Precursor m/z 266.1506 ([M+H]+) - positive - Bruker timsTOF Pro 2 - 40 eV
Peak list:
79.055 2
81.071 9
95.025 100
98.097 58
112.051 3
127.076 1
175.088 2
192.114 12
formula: C13H19N3O3
rdbe: 6
groups: ester; amide; pyrazole
smiles: CCOC(=O)C1(NC(=O)c2cc[nH]n2)CCCCC1
